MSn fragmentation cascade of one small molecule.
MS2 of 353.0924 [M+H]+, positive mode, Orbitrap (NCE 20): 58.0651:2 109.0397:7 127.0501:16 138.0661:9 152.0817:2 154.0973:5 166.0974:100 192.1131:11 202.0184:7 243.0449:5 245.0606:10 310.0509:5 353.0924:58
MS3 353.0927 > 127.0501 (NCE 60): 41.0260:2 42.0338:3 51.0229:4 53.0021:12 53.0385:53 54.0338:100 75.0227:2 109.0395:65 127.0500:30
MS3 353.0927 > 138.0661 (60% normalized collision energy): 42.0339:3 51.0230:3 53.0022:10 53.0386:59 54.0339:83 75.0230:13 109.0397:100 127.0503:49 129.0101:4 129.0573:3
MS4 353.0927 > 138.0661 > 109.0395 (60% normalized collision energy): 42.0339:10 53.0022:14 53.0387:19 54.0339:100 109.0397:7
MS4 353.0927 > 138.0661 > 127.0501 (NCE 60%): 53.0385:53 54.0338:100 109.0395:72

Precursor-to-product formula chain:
C16H19Cl2N4O+ -(C10H11Cl2N)-> C6H8N3O+ -(CH3N)-> C5H5N2O+
formula	C16H18Cl2N4O
smiles	Cc1cc(C(=O)N2CCCN(c3ccc(Cl)c(Cl)c3)CC2)n[nH]1
